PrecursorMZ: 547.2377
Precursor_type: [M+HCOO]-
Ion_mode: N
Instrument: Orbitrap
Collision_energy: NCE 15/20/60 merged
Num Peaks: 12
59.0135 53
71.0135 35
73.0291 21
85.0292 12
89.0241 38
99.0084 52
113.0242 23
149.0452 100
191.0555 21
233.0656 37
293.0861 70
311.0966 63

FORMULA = C24H38O11
SMILES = CC1=CC(=O)CC(C)(C)C1C=CC(C)OC1OC(CO)C(O)C(O)C1OC1OCC(O)(CO)C1O
NAME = Salvionoside B
REPORTED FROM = Trifolium alexandrinum
